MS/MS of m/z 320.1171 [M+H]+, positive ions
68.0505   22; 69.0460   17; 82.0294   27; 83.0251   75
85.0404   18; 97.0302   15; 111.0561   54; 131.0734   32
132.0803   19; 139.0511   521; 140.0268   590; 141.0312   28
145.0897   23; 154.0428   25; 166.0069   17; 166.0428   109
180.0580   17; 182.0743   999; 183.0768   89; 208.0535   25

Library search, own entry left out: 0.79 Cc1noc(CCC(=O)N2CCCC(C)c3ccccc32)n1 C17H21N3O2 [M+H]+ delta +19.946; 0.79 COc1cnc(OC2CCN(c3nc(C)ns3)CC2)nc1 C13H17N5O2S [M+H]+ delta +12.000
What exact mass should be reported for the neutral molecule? 319.1088
Give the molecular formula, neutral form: C16H18ClN3O2
Compound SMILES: Cc1noc(CCC(=O)N2CC(C)(C)c3c(Cl)cccc32)n1
MS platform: Bruker timsTOF Pro 2
Collision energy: 40 eV
Collision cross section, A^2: 174.9
